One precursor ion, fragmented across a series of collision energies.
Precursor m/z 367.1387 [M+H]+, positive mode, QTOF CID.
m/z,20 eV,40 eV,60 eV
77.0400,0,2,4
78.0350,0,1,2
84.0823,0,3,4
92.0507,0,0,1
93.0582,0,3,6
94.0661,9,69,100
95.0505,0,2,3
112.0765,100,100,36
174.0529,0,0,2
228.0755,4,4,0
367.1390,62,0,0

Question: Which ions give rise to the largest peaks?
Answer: 112.0765 C6H10NO+
Question: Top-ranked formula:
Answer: C17H17F3N4O2
Question: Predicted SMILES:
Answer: O=C(Nc1cnn(-c2ccc(C(F)(F)F)cc2)c1)C1CC2OCCC2N1
